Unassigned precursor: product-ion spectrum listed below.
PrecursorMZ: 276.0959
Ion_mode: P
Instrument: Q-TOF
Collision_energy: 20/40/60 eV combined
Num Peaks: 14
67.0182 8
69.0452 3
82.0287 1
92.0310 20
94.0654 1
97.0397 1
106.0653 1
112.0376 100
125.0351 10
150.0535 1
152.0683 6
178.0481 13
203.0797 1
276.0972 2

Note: [M+H]+ assumed; M = 276.0959 - 1.0073 = 275.0886 Da.
Formula: C11H12F3N3O2, +1.7 ppm, RDBE 6 (one of 24 candidates at 10 ppm).
The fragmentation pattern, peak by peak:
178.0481 C7H7F3NO+, loss of C4H6N2O
152.0683 C6H9F3N+, loss of C5H4N2O2
125.0351 C5H5N2O2+, loss of C6H8F3N
112.0376 C3H5F3N+, loss of C8H8N2O2
92.0310 C3H4F2N+, loss of C8H9FN2O2
67.0182 C4H3O+, loss of C7H10F3N3O
Fragment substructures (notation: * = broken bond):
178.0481 *C(=O)N(CCC#C)CC(F)(F)F
152.0683 *N(CCC#C)CC(F)(F)F
125.0351 *C(=O)Nc1conc1C
112.0376 *CN(*)CC(F)(F)F
What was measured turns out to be C#CCCN(CC(F)(F)F)C(=O)Nc1conc1C, i.e. C11H12F3N3O2.
